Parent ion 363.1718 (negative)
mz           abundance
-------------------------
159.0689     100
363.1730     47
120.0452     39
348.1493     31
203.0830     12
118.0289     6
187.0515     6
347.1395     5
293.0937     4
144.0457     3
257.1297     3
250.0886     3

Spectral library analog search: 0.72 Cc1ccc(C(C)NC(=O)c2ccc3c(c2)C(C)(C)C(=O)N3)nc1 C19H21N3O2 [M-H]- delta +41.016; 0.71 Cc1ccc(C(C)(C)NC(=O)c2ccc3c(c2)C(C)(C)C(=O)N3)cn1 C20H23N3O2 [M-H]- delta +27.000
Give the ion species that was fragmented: [M-H]-
Formula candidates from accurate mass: C22H24N2O3 (+1.1 ppm), C19H25FN2O4 (-2.1 ppm), C17H25ClN6O (+3.4 ppm), C18H20N8O (+8.4 ppm); 61 CHNOPSFCl formulas within 10 ppm
What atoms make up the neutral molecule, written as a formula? C22H24N2O3
Formula, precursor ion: C22H23N2O3-
Product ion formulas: 348.1493 C21H20N2O3-, 159.0689 C10H9NO-, 120.0452 C7H6NO-
Which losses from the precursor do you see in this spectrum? CH3 (a methyl radical) to 348.1493
SMILES: CC1(C)C(=O)Nc2cc(C(=O)NCc3ccccc3OCC3CC3)ccc21
Which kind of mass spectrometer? Bruker timsTOF Pro 2
CE: 40 eV
CCS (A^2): 196.2
